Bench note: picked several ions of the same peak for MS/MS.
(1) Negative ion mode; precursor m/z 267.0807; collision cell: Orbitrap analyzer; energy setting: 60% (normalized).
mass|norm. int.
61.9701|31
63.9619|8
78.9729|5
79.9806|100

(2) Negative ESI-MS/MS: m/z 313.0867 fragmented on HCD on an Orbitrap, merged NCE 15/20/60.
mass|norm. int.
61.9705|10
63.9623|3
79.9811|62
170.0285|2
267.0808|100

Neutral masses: 268.0880 from 267.0807 as [M-H]-; 268.0885 from 313.0867 as [M+HCOO]-.
Q: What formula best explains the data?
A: C12H16N2O3S
Q: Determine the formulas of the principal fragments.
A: from the [M+HCOO]- precursor, 267.0808 C12H15N2O3S-, 79.9811 H2NO2S-, 61.9705 NOS-
Q: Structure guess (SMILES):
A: Cc1ccc(S(N)(=O)=O)c(C(=O)NCC2CC2)c1
